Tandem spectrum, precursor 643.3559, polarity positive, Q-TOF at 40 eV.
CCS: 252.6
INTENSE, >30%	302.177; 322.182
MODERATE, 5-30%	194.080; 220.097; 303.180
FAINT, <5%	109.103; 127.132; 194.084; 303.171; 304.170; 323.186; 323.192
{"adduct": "[2M+H]+", "formula": "C18H24FNO3", "precursor_ion": "C36H49F2N2O6+", "groups": "carboxylic acid; amide; benzene ring", "smiles": "CC(NC(=O)CCc1ccc(C(=O)O)cc1)C1CCC(F)CC1"}
